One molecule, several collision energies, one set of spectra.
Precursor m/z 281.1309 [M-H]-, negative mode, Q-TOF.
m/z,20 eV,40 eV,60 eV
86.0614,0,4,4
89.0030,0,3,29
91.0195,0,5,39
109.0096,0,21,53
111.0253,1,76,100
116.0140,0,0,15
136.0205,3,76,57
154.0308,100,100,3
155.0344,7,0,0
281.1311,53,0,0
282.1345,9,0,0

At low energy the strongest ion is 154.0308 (C7H5FNO2-), but at high energy 111.0253 (C6H4FO-) outgrows it.
Q: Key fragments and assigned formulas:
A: 154.0308 C7H5FNO2-, 136.0205 C7H3FNO-, 116.0140 C7H2NO-, 111.0253 C6H4FO-, 109.0096 C6H2FO-, 91.0195 C6H3O-, 89.0030 C6HO-
Q: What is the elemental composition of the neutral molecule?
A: C14H19FN2O3
Q: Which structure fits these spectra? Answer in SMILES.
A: CCN(CC)C(=O)CCNC(=O)c1ccc(F)cc1O
